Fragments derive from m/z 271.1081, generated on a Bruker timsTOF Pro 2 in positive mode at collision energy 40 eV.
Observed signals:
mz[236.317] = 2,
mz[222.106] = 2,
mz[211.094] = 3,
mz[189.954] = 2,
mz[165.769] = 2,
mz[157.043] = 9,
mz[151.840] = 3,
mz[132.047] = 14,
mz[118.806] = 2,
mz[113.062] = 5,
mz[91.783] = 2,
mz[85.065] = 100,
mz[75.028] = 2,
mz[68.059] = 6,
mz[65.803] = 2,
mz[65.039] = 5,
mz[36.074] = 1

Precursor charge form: [M+H]+
Candidate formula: C15H14N2O3
Structural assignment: O1CCC(c2nc(-c3cc4ccccc4o3)no2)CC1
